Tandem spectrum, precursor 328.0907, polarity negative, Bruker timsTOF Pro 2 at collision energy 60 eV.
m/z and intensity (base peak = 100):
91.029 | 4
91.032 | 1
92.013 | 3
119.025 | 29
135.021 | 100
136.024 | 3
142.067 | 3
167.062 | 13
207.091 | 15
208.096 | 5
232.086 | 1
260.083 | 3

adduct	[M-H]-
formula	C17H13F2N3O2
smiles	Cc1ccc2cc(C(=O)Nc3ncccc3OC(F)F)ccc2n1
